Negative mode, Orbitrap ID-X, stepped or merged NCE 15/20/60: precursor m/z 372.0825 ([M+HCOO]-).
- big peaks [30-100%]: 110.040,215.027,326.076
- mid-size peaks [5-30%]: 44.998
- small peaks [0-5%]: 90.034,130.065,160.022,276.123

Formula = C17H14FN3OS
Precursor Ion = C18H15FN3O3S-
Rdbe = 12
Smiles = O=C(NCc1cccnc1-c1cccs1)Nc1ccccc1F
